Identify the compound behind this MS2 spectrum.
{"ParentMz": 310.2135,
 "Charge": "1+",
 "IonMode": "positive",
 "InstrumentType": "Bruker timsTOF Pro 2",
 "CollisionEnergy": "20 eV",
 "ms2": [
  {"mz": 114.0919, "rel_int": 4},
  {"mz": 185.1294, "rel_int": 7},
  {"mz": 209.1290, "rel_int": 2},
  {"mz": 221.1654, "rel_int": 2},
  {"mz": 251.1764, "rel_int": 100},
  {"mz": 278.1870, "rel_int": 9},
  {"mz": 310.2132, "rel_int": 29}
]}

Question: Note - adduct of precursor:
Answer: [M+H]+
Question: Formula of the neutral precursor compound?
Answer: C16H27N3O3
Question: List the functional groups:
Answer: amide; methoxy; tertiary amine; pyrrolidine
Question: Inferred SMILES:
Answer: CNC(=O)C1(COC)CCCN1Cc1cc(C(C)(C)C)on1
